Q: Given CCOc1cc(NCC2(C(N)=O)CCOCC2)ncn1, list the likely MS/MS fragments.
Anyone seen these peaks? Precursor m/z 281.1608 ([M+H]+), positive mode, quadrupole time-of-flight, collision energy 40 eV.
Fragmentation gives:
idx         m/z         rel_int [%] annotation
1           124.051     100         C5H6N3O+
2           152.082     20          C7H10N3O+
3           97.065      15          C6H9O+
4           208.109     12          C10H14N3O2+
5           112.051     6           C4H6N3O+
6           164.072     6
7           142.087     5           C7H12NO2+
8           112.076     4           C6H10NO+
9           236.105     3           C11H14N3O3+
10          236.140     3           C12H18N3O2+
11          79.055      3           C6H7+
12          79.030      3           C4H3N2+
13          138.030     2
14          178.097     2           C9H12N3O+
15          162.067     2           C8H8N3O+
